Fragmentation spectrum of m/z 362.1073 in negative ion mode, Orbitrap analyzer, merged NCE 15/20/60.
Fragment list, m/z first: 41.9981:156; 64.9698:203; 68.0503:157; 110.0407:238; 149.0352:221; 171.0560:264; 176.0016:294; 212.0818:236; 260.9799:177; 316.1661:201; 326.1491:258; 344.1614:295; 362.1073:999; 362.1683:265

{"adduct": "[M+Cl]-", "formula": "C18H18FN3O2", "groups": "lactam; urea; benzene ring; aryl fluoride", "smiles": "O=C(Nc1cccc(F)c1)NC1CCCN(c2ccccc2)C1=O"}
